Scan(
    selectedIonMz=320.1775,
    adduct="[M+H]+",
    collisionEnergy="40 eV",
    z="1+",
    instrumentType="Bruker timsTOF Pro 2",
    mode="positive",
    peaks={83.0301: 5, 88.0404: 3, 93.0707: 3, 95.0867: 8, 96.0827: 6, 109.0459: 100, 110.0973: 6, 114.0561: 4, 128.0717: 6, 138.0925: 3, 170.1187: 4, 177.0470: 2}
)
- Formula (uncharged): C17H22FN3O2
- Identify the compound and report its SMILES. COCC1(C)CCN(c2nc(Cc3ccc(F)cc3)no2)CC1
